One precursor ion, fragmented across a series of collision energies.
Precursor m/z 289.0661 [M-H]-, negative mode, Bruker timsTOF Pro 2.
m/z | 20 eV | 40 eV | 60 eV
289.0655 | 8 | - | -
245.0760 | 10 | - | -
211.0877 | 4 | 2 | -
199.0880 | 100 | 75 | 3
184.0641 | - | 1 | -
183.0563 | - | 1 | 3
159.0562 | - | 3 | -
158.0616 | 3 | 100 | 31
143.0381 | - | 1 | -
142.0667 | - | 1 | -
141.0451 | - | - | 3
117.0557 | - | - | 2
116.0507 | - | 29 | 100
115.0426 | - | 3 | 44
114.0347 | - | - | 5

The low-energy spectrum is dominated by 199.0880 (C12H11N2O-), the high-energy spectrum by 116.0507 (C8H6N-).
{"fragments": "245.0760 C13H13N2OS-, 199.0880 C12H11N2O-, 116.0507 C8H6N-, 115.0426 C8H5N-", "formula": "C14H14N2O3S", "smiles": "O=C(NC1(C(=O)O)CCSC1)c1ccc2[nH]ccc2c1"}
